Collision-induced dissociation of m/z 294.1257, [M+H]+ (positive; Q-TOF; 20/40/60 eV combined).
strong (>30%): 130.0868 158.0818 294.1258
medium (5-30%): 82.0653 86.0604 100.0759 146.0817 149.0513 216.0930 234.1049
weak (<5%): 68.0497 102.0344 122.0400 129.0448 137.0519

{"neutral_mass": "293.1176", "formula": "C14H16FN3O3", "rdbe": "8", "groups": "ester; alcohol; methoxy; tertiary amine; benzene ring; pyrrolidine; imidazole", "smiles": "c1ccc(F)c2nc(CN3CC(O)CC3C(=O)OC)[nH]c12"}
